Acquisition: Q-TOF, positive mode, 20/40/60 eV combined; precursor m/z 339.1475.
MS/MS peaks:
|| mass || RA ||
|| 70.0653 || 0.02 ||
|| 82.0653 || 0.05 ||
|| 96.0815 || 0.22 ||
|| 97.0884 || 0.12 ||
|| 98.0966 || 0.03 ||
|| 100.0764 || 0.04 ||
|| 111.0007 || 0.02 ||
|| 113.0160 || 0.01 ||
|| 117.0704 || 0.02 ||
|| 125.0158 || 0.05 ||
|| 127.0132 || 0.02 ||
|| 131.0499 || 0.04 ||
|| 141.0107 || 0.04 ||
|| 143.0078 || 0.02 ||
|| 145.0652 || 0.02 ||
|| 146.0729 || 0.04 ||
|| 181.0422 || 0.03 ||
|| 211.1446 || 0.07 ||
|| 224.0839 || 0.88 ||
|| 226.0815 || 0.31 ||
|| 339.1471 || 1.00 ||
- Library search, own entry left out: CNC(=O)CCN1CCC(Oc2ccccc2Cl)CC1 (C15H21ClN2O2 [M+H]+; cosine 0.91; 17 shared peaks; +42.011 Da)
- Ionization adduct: [M+H]+
- Give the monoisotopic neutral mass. 338.1397
- Formulas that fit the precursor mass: C13H24FN2O5P (-1.4 ppm), C17H23ClN2O3 (+1.5 ppm), C23H18N2O (-5.0 ppm), C12H23ClF4N2O2 (+5.3 ppm), C17H26Cl2F2 (+6.7 ppm); 54 CHNOPSFCl formulas within 10 ppm
- Neutral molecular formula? C17H23ClN2O3
- What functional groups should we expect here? amide, tertiary amine, benzene ring, piperidine, morpholine, aryl chloride
- Predicted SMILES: O=C(CN1CCC(Oc2ccccc2Cl)CC1)N1CCOCC1
- Best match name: 2-[4-(2-chlorophenoxy)piperidin-1-yl]-1-(morpholin-4-yl)ethan-1-one
